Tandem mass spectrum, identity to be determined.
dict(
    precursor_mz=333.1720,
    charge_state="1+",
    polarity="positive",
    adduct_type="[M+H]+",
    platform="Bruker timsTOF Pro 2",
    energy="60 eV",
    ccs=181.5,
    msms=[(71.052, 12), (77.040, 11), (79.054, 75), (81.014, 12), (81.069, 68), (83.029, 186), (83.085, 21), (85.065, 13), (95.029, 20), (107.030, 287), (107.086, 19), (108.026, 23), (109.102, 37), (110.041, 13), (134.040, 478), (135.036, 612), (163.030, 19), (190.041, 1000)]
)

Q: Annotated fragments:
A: 190.041 C9H5FN3O+, 81.069 C6H9+, 79.054 C6H7+
Q: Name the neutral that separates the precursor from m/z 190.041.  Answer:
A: C8H17NO
Q: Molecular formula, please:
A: C17H21FN4O2
Q: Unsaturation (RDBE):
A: 9
Q: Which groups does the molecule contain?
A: amide; alcohol; benzene ring; aryl fluoride
Q: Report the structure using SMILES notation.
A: CC(C)(CO)C(NC(=O)c1cnn(-c2ccc(F)cc2)n1)C1CC1
Q: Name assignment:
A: N-(1-cyclopropyl-3-hydroxy-2,2-dimethylpropyl)-2-(4-fluorophenyl)-2H-1,2,3-triazole-4-carboxamide
